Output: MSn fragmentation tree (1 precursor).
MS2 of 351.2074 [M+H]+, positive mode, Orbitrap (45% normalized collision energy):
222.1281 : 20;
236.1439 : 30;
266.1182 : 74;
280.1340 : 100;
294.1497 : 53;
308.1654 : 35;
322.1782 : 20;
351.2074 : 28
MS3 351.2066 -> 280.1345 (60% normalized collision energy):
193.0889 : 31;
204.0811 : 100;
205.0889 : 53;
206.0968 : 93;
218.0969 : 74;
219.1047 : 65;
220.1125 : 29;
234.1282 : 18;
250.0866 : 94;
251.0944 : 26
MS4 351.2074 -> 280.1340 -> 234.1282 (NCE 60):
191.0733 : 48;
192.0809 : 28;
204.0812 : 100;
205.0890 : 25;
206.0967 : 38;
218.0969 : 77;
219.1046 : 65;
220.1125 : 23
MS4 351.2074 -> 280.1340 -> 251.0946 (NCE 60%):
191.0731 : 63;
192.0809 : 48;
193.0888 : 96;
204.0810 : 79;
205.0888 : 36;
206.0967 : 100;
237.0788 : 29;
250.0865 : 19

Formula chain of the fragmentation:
C22H27N2O2+ -(C4H9N)-> C18H18NO2+ -(CH2O2)-> C17H16N+
C22H27N2O2+ -(C4H9N)-> C18H18NO2+ -(C2H5)-> C16H13NO2+
formula	C22H26N2O2
np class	Alkaloids / Tryptophan alkaloids / Aspidosperma type
smiles	CCOC(=O)C1=CC2(CC)CCCN3CCc4c(n1c1ccccc41)C32
name	vinpocetine
reported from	Catharanthus roseus
